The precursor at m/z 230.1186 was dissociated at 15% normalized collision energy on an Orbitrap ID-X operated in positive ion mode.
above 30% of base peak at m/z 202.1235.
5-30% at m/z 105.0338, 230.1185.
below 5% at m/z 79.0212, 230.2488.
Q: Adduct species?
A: [M+H-H2O]+
Q: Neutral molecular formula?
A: C14H17NO3
Q: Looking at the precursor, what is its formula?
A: C14H16NO2+
Q: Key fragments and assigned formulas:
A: 202.1235 C13H16NO+; 105.0338 C7H5O+
Q: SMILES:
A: CC1(C(=O)O)CCCCN1C(=O)c1ccccc1
